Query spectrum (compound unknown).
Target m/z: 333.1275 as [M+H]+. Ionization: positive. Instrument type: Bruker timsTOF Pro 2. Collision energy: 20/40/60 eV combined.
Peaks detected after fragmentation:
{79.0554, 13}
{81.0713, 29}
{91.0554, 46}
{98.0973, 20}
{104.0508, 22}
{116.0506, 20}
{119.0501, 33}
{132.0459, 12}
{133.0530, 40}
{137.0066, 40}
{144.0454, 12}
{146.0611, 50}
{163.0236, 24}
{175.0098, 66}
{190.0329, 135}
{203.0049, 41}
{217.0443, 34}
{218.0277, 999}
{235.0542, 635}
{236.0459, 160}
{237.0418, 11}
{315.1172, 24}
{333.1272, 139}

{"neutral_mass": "332.1195", "precursor_ion": "C17H21N2O3S+", "fragments": "235.0542 C11H11N2O2S+, 218.0277 C11H8NO2S+, 190.0329 C10H8NOS+", "formula": "C17H20N2O3S", "rdbe": "9", "groups": "amide, alcohol, methoxy, benzene ring, thiazole", "smiles": "COc1ccccc1-c1nc(C(=O)NC2(CO)CCCC2)cs1"}
